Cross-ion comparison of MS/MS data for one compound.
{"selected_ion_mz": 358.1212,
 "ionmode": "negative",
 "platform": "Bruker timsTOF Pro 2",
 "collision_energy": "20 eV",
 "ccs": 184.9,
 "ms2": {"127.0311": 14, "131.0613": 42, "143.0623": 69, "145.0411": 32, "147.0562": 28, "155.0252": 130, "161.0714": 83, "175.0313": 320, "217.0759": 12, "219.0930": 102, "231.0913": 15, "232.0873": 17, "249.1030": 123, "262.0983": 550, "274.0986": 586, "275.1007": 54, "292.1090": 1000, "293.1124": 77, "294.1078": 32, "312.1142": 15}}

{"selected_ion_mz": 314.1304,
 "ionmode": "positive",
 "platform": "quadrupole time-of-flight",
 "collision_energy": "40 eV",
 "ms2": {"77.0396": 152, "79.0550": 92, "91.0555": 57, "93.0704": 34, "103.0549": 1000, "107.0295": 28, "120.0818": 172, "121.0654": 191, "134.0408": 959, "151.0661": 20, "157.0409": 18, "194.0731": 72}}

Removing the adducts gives 313.1230 from 358.1212 as [M+HCOO]-, 313.1231 from 314.1304 as [M+H]+.
Formula: C17H16FN3O2
Fragments: from the [M+HCOO]- precursor, 292.1090 C17H14N3O2-, 274.0986 C17H12N3O-, 262.0983 C16H12N3O-, 175.0313 C9H4FN2O-, 155.0252 C9H3N2O-
Smiles: N#Cc1ccc(F)c(CNC(=O)NC(CO)c2ccccc2)c1
